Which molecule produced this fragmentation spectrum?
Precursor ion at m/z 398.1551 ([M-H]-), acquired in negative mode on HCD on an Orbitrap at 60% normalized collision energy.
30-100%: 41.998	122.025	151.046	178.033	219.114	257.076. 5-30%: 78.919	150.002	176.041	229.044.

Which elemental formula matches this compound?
C21H25N3O3S
Inferred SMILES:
O=C(Nc1sc2c(c1C(=O)NC1CCC(O)CC1)CCCC2)c1cccnc1
